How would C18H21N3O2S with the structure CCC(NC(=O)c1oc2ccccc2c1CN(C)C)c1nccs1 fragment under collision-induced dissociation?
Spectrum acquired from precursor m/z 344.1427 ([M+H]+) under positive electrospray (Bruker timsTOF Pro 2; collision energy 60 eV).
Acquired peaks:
dominant [above 30% of base peak] | 98.007 [C4H4NS+]; 126.038 [C6H8NS+]
intermediate [5-30%] | 91.055 [C7H7+]; 103.055 [C8H7+]; 119.050 [C8H7O+]; 131.050 [C9H7O+]; 146.061 [C9H8NO+]; 159.045 [C10H7O2+]; 174.056 [C10H8NO2+]
minor [below 5%] | 86.007 [C3H4NS+]; 93.058; 156.045 [C10H6NO+]
